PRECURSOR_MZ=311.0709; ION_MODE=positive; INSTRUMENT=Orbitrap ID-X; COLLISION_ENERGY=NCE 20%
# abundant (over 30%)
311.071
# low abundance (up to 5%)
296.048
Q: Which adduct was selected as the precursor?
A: [M+H]+
Q: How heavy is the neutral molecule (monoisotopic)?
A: 310.0637
Q: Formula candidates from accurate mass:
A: C14H10N6OS (-0.2 ppm), C13H20ClFOS2 (+2.6 ppm), C13H14F4O2S (-4.6 ppm), C12H17Cl2FN2O2 (-4.8 ppm); 38 CHNOPSFCl formulas within 5 ppm
Q: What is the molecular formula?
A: C14H10N6OS
Q: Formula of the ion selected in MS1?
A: C14H11N6OS+
Q: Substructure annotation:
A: methoxy, benzene ring
Q: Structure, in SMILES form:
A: s1c(-c2cnccn2)nn2c(-c3ccccc3OC)nnc12
